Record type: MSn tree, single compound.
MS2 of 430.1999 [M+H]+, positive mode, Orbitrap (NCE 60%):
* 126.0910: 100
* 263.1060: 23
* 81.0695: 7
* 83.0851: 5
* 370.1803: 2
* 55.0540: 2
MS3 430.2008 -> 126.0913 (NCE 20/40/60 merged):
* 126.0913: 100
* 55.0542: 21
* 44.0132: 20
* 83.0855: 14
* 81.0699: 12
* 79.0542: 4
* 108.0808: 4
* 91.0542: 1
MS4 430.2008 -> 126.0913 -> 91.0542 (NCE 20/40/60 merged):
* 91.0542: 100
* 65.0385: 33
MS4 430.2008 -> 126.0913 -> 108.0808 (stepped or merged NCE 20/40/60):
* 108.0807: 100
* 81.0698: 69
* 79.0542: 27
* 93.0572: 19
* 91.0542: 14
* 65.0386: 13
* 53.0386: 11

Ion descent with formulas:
C22H29ClN5O2+ -(C15H17ClN4O)-> C7H12NO+ -(H5NO)-> C7H7+
C22H29ClN5O2+ -(C15H17ClN4O)-> C7H12NO+ -(H2O)-> C7H10N+
FORMULA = C22H28ClN5O2
SMILES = CC(=O)NC1CCCC(C(=O)Nc2cc(-c3cnn4c3CC(C)(C)C4)c(Cl)cn2)C1
